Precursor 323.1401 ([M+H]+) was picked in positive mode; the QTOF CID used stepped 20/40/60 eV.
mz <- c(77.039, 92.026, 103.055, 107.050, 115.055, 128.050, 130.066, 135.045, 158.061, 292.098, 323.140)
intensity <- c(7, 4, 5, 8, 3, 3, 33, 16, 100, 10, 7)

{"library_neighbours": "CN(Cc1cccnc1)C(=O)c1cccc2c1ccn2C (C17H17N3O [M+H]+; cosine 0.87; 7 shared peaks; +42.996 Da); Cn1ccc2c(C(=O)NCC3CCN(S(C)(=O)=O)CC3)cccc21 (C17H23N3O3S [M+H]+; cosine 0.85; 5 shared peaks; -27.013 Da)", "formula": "C19H18N2O3", "smiles": "COc1cccc(C(=O)N(C)Cc2cc3ccccc3[nH]c2=O)c1"}
